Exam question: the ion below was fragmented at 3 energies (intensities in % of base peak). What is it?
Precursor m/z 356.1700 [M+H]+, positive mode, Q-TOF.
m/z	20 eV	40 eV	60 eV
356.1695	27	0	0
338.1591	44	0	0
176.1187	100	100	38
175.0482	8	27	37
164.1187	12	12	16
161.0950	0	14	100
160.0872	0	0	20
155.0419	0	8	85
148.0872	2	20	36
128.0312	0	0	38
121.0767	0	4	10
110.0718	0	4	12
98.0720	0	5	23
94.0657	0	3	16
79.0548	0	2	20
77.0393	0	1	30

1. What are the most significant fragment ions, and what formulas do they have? 338.1591 C16H19F3N5+; 176.1187 C10H14N3+; 175.0482 C7H6F3N2+; 164.1187 C9H14N3+; 160.0872 C9H10N3+; 155.0419 C7H5F2N2+; 148.0872 C8H10N3+; 128.0312 C6H4F2N+
2. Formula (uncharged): C16H20F3N5O
3. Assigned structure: CCc1nnc(C2CC(O)C(CNc3cccc(C(F)(F)F)n3)C2)[nH]1
